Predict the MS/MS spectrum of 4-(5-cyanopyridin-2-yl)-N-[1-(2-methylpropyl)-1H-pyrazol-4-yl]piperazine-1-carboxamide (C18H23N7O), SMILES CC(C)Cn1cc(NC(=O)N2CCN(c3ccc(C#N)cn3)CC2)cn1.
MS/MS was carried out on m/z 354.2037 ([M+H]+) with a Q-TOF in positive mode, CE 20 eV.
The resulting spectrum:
m/z=146.0715 rel_int=11
m/z=166.0979 rel_int=21
m/z=172.0873 rel_int=2
m/z=173.0827 rel_int=2
m/z=189.1141 rel_int=100
m/z=215.0931 rel_int=34
m/z=354.2043 rel_int=24
